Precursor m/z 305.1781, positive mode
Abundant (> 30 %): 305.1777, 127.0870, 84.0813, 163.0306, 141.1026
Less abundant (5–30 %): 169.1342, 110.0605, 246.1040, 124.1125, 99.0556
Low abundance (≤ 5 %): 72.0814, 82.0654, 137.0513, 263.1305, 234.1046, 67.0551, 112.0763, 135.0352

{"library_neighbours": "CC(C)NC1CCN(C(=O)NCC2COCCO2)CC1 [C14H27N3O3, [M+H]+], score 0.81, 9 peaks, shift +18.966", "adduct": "[M+H]+", "candidate_formulas": "C13H22F2N4O2 (-0.9 ppm), C16H21FN4O (+2.9 ppm), C17H30Cl2 (-5.4 ppm), C11H21F5N4 (+7.2 ppm); 17 CHNOPSFCl formulas within 10 ppm", "formula": "C16H21FN4O", "smiles": "CC(C)NC1CCN(c2nc(-c3ccc(F)cc3)no2)CC1", "instrument": "Bruker timsTOF Pro 2", "collision_energy": "20 eV", "ccs": "174.1"}
